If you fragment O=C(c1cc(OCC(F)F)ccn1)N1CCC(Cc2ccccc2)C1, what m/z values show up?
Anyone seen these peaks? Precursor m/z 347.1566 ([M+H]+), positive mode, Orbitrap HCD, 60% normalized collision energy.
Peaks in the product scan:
intense (over 30%):
176.0521
moderate (5 to 30%):
91.0542
faint (up to 5%):
96.0244 117.0700 138.0352
